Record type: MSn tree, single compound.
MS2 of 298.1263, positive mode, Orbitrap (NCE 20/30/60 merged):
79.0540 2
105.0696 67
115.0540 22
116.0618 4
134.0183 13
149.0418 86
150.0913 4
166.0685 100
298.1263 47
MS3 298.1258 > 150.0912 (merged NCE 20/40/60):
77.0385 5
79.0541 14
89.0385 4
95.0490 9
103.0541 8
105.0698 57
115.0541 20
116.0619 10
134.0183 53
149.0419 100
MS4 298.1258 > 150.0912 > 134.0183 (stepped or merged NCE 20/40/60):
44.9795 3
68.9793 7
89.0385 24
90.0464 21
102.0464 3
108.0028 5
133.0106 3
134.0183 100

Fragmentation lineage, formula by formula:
C18H20NOS+ -(C9H8S)-> C9H12NO+
{"adduct": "[M+H-H2O]+", "formula": "C18H21NO2S", "smiles": "Cc1cccc(CC(=O)NCC2(O)CCCc3sccc32)c1"}
